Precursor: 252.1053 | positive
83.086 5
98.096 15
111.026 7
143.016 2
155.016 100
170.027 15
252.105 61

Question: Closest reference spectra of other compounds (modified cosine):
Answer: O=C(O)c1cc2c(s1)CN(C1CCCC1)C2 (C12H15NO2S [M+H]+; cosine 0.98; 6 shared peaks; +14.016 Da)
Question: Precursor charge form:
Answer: [M+H]+
Question: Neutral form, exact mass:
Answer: 251.0980
Question: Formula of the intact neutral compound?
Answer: C13H17NO2S
Question: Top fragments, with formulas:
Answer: 170.027 C7H8NO2S+; 155.016 C7H7O2S+; 111.026 C6H7S+; 98.096 C6H12N+; 83.086 C6H11+
Question: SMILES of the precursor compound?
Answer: O=C(O)c1cc2c(s1)CN(C1CCCCC1)C2
Question: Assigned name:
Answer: 5-cyclohexyl-5,6-dihydro-4H-thieno[2,3-c]pyrrole-2-carboxylic acid
Question: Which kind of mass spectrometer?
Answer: Orbitrap ID-X
Question: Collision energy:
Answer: NCE 20%
